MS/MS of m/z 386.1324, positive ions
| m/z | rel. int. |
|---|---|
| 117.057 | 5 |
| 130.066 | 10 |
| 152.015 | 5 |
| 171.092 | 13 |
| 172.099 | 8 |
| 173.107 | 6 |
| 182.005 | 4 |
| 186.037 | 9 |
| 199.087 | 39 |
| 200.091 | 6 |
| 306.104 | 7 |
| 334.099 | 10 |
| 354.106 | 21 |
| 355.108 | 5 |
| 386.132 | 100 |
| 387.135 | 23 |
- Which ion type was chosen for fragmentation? [M+H]+
- Molecular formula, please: C20H17F2N3O3
- Label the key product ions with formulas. 354.106 C19H14F2N3O2+; 334.099 C19H13FN3O2+; 306.104 C18H13FN3O+; 186.037 C8H6F2NO2+; 173.107 C11H13N2+
- Propose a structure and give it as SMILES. COC(=O)c1cc(NC(=O)c2ccc(-n3nc(C)cc3C)cc2)c(F)cc1F
- MS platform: Bruker timsTOF Pro 2
- Energy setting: 20/40/60 eV combined
- CCS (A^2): 182.6
